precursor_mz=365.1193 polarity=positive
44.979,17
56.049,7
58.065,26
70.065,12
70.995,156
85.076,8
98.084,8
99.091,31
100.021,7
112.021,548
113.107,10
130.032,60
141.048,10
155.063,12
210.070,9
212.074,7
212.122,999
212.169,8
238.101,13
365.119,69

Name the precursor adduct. [M+H]+. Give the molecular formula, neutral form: C17H21ClN4OS. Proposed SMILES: Cc1nc(CN2CCCN(C(=O)Nc3cccc(Cl)c3)CC2)cs1. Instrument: Orbitrap ID-X. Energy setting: NCE 15/20/30/60 merged.
